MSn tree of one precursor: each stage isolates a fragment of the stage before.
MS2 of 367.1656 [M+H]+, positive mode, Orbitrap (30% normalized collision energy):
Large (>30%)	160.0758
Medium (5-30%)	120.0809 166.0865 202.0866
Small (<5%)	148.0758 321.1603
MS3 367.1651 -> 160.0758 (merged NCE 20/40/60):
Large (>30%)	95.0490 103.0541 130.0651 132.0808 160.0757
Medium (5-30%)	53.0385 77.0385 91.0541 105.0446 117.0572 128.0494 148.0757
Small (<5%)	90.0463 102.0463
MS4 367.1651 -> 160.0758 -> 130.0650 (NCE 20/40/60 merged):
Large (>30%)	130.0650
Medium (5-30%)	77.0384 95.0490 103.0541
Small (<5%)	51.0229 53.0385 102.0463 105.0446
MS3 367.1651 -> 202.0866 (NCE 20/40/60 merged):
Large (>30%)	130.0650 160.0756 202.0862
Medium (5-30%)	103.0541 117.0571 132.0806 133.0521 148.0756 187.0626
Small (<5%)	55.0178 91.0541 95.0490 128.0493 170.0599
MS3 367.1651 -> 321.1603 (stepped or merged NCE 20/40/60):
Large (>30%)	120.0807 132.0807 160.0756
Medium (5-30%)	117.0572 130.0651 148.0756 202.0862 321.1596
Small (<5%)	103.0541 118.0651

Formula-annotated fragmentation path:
C21H23N2O4+ -(C11H13NO3)-> C10H10NO+ -(CH2O)-> C9H8N+
C21H23N2O4+ -(C9H11NO2)-> C12H12NO2+
C21H23N2O4+ -(CH2O2)-> C20H21N2O2+
Deduce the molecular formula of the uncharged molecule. C21H22N2O4. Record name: EiM08-13459. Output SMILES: COc1cccc2ccn(CCC(=O)NC(Cc3ccccc3)C(=O)O)c12.
